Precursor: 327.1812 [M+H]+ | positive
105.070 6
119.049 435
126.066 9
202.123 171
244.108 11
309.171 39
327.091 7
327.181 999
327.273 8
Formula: C18H22N4O2
Compound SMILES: COc1cc(NC2CCN(C(=O)c3cccc(C)c3)CC2)ncn1
Instrument: Orbitrap ID-X
Energy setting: 20% (normalized)
